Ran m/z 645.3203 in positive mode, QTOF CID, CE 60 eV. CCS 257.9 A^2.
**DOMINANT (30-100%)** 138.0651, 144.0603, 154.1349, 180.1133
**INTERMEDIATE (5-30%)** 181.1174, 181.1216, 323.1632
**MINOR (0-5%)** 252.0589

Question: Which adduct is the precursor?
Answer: [2M+H]+
Question: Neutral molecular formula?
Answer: C14H22N6OS
Question: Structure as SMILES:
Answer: Cc1nn(C(C)C)c(C)c1NC(=O)Nc1nnc(C(C)C)s1
